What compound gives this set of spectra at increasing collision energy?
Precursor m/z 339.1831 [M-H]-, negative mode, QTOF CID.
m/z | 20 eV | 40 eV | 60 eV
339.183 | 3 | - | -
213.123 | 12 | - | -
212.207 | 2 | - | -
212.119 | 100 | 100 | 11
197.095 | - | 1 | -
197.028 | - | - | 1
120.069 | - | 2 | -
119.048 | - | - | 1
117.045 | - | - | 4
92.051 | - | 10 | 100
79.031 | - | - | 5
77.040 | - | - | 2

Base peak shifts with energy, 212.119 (C13H14N3-) first, then 92.051 (C6H6N-) at the top of the ramp.
Fragments: 212.119 C13H14N3-, 92.051 C6H6N-
Formula: C19H24N4O2
Smiles: Cc1c(C2CC2)nn(-c2ccccc2)c1NC(=O)NCC1(CO)CC1
Name: 1-(3-cyclopropyl-4-methyl-1-phenyl-1H-pyrazol-5-yl)-3-{[1-(hydroxymethyl)cyclopropyl]methyl}urea
